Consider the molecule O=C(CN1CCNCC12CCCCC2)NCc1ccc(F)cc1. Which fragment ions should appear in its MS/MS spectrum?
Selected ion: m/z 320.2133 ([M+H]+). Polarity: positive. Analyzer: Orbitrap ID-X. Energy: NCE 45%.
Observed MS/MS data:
#Peak m/z	abundance
109.0444	100
95.0851	31
72.0440	23
138.1273	16
44.0493	15
209.1083	14
167.1540	13
110.0960	9
138.0709	7
73.0756	7
67.0539	5
112.1117	4
58.0648	3
93.0694	3
183.0924	3
71.0600	3
